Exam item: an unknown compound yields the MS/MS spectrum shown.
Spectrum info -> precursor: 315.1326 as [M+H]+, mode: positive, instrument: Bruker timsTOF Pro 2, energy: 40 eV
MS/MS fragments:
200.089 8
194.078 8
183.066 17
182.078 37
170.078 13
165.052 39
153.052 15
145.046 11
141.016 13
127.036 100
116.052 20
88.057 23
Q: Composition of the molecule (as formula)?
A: C15H17F3N2O2
Q: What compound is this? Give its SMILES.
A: O=C(NC1CCOC1c1ccc(F)c(F)c1)C1(F)CCNC1
Q: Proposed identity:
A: rac-N-[(2R,3S)-2-(3,4-difluorophenyl)oxolan-3-yl]-3-fluoropyrrolidine-3-carboxamide
